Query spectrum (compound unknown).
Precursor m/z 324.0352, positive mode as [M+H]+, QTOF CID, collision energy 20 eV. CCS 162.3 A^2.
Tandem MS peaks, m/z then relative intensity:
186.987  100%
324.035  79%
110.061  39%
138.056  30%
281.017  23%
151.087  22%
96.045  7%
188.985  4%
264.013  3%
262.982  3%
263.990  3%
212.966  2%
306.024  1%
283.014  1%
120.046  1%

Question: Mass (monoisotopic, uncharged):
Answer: 323.0269
Question: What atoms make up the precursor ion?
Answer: C13H15BrN3O2+
Question: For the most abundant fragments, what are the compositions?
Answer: 186.987 C6H8BrN2+, 138.056 C7H8NO2+, 110.061 C6H8NO+
Question: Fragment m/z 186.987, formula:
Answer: C6H8BrN2+
Question: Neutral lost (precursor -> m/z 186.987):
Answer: C7H7NO2
Question: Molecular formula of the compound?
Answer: C13H14BrN3O2
Question: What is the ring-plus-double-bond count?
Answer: 8
Question: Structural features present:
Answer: amide, pyridine, aryl bromide
Question: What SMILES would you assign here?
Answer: Cc1noc(C)c1CC(=O)N(C)c1ncccc1Br
Question: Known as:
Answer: N-(3-bromopyridin-2-yl)-2-(3,5-dimethyl-1,2-oxazol-4-yl)-N-methylacetamide
